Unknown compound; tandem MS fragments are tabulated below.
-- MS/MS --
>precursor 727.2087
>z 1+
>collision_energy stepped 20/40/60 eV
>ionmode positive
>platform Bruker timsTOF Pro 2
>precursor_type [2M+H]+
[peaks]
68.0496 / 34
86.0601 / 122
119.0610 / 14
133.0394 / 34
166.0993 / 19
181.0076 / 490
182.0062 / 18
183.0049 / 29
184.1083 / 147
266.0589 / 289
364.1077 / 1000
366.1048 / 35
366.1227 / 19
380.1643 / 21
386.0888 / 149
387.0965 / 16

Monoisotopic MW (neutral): 363.1001
Precursor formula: C30H35N10O8S2+
What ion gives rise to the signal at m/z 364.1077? C15H18N5O4S+
MolecularFormula: C15H17N5O4S
In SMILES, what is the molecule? o1nc(CC)nc1C1CC(O)CN1S(=O)(=O)c1c[nH]c2ncccc12
